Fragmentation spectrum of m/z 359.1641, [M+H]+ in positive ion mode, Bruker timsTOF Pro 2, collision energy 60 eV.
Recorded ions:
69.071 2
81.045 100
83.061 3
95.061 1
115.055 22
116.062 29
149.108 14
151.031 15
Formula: C19H23ClN4O
Smiles: O=C(NCc1ccn(C2CCCC2)n1)NC1CCc2c(Cl)cccc21
